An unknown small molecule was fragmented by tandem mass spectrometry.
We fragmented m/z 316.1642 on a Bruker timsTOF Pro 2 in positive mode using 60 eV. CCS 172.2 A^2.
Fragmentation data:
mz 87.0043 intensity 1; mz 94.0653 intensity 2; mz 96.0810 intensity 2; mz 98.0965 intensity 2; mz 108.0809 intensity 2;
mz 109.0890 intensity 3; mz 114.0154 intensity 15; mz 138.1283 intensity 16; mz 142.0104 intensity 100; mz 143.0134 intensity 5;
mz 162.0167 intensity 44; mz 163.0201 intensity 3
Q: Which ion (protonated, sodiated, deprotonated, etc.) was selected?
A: [M+H]+
Q: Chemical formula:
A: C15H20F3N3O
Q: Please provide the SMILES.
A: O=C(NCC1CCN(C2CC2)CC1)c1c[nH]c(C(F)(F)F)c1
Q: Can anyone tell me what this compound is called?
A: N-[(1-cyclopropylpiperidin-4-yl)methyl]-5-(trifluoromethyl)-1H-pyrrole-3-carboxamide
